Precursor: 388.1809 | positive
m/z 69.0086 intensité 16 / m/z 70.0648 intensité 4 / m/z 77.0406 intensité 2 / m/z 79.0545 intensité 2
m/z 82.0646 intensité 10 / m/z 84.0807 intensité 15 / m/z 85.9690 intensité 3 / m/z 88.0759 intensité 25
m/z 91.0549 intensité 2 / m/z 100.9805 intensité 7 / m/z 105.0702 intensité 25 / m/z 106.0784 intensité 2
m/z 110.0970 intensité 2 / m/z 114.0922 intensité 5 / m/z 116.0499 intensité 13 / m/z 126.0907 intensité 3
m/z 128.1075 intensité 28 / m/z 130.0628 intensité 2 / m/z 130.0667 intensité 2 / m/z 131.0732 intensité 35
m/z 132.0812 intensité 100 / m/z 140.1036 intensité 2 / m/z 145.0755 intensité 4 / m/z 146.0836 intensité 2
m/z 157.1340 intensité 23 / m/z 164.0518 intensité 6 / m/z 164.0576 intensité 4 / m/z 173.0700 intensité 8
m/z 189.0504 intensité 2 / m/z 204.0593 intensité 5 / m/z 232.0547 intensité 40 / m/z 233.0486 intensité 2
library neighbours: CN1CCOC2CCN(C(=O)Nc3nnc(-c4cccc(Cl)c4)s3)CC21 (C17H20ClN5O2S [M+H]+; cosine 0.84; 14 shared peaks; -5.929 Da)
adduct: [M+H]+
neutral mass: 387.1729
formula: C19H25N5O2S
fragments: 232.0547 C11H10N3OS+; 157.1340 C8H17N2O+; 128.1075 C7H14NO+; 105.0702 C8H9+; 88.0759 C4H10NO+
smiles: O1CCN(C)C2CN(C(=O)Nc3nnc(-c4cc(C)cc(C)c4)s3)CCC12
instrument: Bruker timsTOF Pro 2
collision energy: 60 eV
ccs: 206.5
